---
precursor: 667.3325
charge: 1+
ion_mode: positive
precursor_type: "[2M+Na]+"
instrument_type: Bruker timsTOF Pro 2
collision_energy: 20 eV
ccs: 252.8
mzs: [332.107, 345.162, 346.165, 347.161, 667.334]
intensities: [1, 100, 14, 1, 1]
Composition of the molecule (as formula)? C17H26N2O2S.
